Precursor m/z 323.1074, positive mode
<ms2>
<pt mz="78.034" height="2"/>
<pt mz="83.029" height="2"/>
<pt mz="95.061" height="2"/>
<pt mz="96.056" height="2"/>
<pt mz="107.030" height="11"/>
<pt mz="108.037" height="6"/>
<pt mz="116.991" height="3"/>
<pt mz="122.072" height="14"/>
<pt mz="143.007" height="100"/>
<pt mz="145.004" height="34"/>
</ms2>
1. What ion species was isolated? [M+H]+
2. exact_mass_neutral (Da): 322.0997
3. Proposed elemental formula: C15H16ClFN4O
4. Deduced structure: C1CC(C(=O)N(C)Cc2cc(Cl)ccc2F)Cn2cnnc21
5. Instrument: Bruker timsTOF Pro 2
6. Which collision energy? 60 eV
7. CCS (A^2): 170.1
